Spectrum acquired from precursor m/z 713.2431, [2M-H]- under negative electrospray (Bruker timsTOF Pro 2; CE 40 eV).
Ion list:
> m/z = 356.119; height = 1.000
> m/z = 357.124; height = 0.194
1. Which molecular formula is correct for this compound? C17H19N5O2S
2. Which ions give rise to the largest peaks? 356.119 C17H18N5O2S-
